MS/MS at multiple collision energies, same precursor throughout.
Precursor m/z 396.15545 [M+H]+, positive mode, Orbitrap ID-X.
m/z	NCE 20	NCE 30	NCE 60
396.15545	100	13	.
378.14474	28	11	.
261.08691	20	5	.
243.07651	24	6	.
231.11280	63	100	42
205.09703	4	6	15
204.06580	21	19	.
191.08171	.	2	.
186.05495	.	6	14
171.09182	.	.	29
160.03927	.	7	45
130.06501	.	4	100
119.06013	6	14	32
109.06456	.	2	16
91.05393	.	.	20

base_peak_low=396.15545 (C21H22N3O5+); base_peak_high=130.06501 (C9H8N+)
1. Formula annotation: C21H21N3O5
2. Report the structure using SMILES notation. O=C1c2ccccc2C(=O)N1CC(O)CNc1ccc(N2CCOCC2=O)cc1
